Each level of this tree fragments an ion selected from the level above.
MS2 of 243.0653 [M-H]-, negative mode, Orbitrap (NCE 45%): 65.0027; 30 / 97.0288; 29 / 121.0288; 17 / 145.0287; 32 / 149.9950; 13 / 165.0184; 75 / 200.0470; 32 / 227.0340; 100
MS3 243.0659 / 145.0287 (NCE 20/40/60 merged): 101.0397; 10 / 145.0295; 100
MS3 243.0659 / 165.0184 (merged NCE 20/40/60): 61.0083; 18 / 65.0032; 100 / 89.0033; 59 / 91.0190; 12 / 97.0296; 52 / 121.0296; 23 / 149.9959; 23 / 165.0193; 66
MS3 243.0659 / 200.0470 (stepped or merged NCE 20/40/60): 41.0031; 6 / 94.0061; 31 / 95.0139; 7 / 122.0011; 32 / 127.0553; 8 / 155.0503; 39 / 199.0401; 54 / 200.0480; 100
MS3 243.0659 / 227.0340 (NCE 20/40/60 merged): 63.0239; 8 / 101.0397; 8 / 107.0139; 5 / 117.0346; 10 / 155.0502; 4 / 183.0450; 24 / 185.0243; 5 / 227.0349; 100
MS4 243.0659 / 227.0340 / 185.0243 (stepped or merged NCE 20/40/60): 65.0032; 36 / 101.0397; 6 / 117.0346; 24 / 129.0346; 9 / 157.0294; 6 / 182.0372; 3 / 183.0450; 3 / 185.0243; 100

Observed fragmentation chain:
C14H11O4-, minus C6H6 gives C8H5O4-
C14H11O4-, minus C2H3O gives C12H8O3-
C14H11O4-, minus CH4 gives C13H7O4-, minus C2H2O gives C11H5O3-
Formula: C14H12O4
Np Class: Polyketides; Phloroglucinols
Smiles: O=C(c1ccccc1)c1c(O)cc(OC)cc1O
Name: Cotoin
